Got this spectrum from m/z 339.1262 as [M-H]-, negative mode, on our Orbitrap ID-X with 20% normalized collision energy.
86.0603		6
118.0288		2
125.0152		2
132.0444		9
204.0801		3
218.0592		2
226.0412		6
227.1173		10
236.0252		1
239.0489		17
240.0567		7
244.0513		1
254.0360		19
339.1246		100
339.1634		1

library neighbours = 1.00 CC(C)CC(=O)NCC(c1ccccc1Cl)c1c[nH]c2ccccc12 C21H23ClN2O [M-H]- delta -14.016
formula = C20H21ClN2O
precursor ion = C20H20ClN2O-
fragments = 240.0567 C15H11ClN-, 227.1173 C14H15N2O-, 204.0801 C15H10N-, 86.0603 C4H8NO-
class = Organoheterocyclic compounds > Indoles and derivatives > Indoles
smiles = CC(C)C(=O)NCC(c1ccccc1Cl)c1c[nH]c2ccccc12
